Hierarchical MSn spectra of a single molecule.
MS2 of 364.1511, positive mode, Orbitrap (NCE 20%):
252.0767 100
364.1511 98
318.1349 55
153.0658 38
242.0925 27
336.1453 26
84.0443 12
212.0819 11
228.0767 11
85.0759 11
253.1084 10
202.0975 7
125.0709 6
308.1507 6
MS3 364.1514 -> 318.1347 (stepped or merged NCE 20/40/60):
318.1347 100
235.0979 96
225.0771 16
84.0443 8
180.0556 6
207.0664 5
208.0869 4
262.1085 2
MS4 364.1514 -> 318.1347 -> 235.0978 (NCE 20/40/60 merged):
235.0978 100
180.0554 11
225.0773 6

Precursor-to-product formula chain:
C18H18N7O2+ -(H2N2O)-> C18H16N5O+
adduct	[M+H]+
formula	C18H17N7O2
smiles	c1(NC(=O)c2cn(CCCC#N)nn2)cccc(-c2nc(C)cc(=O)[nH]2)c1
